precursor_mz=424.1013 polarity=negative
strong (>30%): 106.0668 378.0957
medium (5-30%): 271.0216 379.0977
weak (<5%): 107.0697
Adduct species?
[M+HCOO]-
Suggest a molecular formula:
C17H21N3O3S2
Compound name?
2-(3-methylpyridin-4-yl)-N-[(3R)-1-(thiophene-2-sulfonyl)piperidin-3-yl]acetamide
Compound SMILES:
Cc1cnccc1CC(=O)NC1CCCN(S(=O)(=O)c2cccs2)C1
Instrument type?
Bruker timsTOF Pro 2
Collision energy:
20/40/60 eV combined
CCS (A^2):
196.7
